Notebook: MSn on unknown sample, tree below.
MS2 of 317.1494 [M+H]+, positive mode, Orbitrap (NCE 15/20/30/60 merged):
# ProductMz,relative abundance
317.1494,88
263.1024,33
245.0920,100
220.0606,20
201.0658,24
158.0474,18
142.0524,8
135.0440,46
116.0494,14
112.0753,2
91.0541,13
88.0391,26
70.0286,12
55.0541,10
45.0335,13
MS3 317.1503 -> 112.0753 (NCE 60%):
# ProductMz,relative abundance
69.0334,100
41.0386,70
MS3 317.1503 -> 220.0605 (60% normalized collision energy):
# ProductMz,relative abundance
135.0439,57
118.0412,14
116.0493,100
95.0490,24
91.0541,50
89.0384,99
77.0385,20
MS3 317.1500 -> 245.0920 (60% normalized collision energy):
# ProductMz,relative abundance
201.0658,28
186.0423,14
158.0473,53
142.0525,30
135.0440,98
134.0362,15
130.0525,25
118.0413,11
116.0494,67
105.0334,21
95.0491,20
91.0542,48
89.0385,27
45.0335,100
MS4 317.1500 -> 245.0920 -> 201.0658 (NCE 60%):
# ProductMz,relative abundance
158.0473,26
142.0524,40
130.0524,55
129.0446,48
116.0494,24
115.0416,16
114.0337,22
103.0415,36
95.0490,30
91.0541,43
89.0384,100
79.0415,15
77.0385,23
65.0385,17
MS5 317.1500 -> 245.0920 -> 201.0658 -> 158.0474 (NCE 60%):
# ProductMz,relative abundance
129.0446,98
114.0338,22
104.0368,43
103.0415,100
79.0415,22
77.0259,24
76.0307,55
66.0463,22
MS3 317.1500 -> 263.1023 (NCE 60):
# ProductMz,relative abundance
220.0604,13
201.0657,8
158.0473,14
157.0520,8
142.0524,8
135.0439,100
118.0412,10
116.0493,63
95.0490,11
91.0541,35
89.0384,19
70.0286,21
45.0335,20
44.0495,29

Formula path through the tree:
C17H21N2O4+ -(C11H11NO3)-> C6H10NO+
C17H21N2O4+ -(C4H8O)-> C13H13N2O3+ -(C2H4O)-> C11H9N2O2+ -(C2H3O)-> C9H6N2O+
C17H21N2O4+ -(C4H6)-> C13H15N2O4+
Q: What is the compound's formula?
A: C17H20N2O4
Q: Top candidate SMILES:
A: COc1ccccc1-c1cc(C(=O)N2CCOCCC2C)no1
